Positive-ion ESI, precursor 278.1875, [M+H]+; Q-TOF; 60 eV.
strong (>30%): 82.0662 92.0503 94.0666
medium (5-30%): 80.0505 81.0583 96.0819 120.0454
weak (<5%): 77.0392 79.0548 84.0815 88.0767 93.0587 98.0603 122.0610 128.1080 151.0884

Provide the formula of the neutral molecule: C15H23N3O2. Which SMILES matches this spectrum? COC1CC(CN(C)C(=O)c2cncc(C)c2)N(C)C1.
